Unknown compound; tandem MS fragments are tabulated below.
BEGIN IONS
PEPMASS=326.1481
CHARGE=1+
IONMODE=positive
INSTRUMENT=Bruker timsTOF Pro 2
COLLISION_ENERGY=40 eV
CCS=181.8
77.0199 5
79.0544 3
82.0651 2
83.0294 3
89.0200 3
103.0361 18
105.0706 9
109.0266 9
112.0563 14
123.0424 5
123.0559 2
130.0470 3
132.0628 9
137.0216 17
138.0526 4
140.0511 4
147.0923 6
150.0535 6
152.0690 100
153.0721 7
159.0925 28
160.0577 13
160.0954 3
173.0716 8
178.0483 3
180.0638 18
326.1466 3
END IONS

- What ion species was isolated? [M+H]+
- Annotate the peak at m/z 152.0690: C6H9F3N+
- Name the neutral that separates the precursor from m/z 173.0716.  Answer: C6H10F3N
- What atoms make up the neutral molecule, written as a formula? C16H18F3N3O
- Detected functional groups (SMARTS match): tertiary amine; benzene ring; pyrrolidine; trifluoromethyl
- Predicted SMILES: CCc1ccc(-c2noc(C3CN(C)CC3C(F)(F)F)n2)cc1
